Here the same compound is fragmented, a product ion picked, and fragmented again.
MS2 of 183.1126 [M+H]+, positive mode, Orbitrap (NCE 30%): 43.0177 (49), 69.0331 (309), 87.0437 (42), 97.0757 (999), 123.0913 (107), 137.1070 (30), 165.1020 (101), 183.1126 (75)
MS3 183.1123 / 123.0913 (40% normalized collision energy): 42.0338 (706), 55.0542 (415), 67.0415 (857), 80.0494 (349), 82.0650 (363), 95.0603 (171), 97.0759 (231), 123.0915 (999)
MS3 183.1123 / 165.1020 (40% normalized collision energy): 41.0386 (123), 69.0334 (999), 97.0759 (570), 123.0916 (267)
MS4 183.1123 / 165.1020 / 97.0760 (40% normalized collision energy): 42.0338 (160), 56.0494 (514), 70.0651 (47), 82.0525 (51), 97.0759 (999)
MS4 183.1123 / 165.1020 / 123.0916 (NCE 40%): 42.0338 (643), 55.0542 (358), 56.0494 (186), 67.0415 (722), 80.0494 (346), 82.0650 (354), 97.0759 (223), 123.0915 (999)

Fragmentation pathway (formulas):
C9H15N2O2+, minus C2H4O2 gives C7H11N2+
C9H15N2O2+, minus H2O gives C9H13N2O+, minus C4H4O gives C5H9N2+
C9H15N2O2+, minus H2O gives C9H13N2O+, minus C2H2O gives C7H11N2+
Formula	C9H14N2O2
Smiles	Cc1cc(C)n(C(C)CC(=O)O)n1
Name	3-(3,5-dimethyl-1H-pyrazol-1-yl)butanoic acid
